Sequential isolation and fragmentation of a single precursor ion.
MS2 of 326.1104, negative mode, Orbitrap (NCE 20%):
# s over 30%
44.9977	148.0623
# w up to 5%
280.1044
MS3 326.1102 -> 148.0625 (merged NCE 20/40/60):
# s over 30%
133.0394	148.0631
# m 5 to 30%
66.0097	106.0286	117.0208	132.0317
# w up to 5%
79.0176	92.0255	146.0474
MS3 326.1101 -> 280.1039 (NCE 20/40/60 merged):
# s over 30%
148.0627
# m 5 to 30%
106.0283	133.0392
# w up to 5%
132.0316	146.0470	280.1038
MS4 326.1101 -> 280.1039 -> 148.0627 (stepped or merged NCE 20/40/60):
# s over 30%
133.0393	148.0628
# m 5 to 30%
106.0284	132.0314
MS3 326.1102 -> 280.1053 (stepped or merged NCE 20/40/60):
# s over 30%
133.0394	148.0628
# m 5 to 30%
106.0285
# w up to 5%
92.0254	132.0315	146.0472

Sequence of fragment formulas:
C12H16N5O6- -(C6H10O6)-> C6H6N5-
C12H16N5O6- -(CH2O2)-> C11H14N5O4- -(C5H8O4)-> C6H6N5-
{"adduct": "[M+HCOO]-", "formula": "C11H15N5O4", "smiles": "CNc1ncnc2c1ncn2C1OC(CO)C(O)C1O", "name": "N6-Methyladenosine"}
